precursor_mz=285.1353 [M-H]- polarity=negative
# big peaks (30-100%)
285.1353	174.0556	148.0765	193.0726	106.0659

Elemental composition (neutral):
C15H18N4O2
Candidate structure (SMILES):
Cc1ccc(C(=O)NCC(=O)NCc2ccn(C)n2)cc1
Instrument:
Orbitrap ID-X
Collision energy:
30% (normalized)
